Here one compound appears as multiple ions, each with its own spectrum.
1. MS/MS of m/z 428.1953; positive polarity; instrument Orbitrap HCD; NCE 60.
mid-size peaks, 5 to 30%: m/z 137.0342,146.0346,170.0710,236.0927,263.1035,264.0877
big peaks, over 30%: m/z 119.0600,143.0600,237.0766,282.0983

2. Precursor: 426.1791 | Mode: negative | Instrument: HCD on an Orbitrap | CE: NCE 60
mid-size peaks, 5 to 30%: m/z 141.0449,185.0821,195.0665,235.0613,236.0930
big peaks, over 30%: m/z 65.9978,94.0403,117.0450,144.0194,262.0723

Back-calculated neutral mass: 427.1880 from 428.1953 as [M+H]+, 427.1864 from 426.1791 as [M-H]-.
1. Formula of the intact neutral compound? C22H21N9O
2. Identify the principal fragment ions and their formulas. from the [M+H]+ precursor, 264.0877 C14H10N5O+
3. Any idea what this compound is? N-PHENYL-6-{4-[4-(PYRIMIDIN-2-YL)PIPERAZINE-1-CARBONYL]-1H-IMIDAZOL-1-YL}PYRIMIDIN-4-AMINE
4. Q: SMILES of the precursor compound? O=C(c1cn(-c2cc(Nc3ccccc3)ncn2)cn1)N1CCN(c2ncccn2)CC1
